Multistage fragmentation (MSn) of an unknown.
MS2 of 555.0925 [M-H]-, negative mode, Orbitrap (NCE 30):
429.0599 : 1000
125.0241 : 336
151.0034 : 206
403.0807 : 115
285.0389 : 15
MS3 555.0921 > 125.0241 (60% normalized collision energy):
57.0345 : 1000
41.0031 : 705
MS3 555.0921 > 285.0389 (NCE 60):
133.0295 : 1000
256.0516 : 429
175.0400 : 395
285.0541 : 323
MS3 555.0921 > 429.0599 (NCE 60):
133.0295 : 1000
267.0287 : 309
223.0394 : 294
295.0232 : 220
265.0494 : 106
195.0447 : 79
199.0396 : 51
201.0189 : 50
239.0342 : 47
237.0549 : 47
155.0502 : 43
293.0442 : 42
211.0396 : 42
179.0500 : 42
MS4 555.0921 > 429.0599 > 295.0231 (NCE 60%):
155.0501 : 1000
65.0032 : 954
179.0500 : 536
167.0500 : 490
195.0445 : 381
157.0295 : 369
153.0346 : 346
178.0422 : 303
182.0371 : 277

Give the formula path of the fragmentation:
C30H19O11- -(C24H14O8)-> C6H5O3-
C30H19O11- -(C15H10O5)-> C15H9O6-
C30H19O11- -(C6H6O3)-> C24H13O8- -(C8H6O2)-> C16H7O6-
1. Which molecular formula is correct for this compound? C30H20O11
2. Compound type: Biflavonoids and polyflavonoids
3. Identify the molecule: 3'-Hydroxy-Volkensiflavon
4. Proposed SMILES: C1(c2ccc(O)c(O)c2)Oc2cc(O)cc(O)c2C(=O)C1c1c(O)cc(O)c2c(=O)cc(-c3ccc(O)cc3)oc12
